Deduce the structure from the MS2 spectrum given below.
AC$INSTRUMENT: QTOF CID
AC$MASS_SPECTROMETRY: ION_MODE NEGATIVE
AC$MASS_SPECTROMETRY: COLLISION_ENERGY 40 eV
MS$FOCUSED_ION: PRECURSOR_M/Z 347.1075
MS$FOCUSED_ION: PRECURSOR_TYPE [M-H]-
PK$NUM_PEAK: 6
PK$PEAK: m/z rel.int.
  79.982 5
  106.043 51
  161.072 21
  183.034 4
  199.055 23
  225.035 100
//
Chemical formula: C17H20N2O4S. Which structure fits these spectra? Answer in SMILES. COc1ccccc1CC(=O)Nc1cc(S(N)(=O)=O)cc(C)c1C. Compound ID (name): N-(2,3-dimethyl-5-sulfamoylphenyl)-2-(2-methoxyphenyl)acetamide.
